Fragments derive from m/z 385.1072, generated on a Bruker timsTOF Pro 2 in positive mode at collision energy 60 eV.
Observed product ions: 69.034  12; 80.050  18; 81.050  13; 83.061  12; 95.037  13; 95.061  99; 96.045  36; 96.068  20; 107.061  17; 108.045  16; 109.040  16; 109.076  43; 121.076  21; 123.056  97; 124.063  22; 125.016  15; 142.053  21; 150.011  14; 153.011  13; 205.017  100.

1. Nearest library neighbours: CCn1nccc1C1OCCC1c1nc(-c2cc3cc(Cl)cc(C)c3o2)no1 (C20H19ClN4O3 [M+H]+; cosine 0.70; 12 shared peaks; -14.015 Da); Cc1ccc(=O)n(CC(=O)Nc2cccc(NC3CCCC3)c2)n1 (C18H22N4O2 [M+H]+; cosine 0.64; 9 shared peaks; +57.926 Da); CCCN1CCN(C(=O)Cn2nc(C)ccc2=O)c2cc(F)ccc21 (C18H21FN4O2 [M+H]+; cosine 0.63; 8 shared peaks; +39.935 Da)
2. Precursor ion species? [M+H]+
3. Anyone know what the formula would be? C19H17ClN4O3
4. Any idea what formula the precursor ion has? C19H18ClN4O3+
5. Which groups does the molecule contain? benzene ring, furan, pyrazole, aryl chloride
6. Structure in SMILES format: Cc1cc(Cl)cc2cc(-c3noc(C4CCOC4c4ccnn4C)n3)oc12
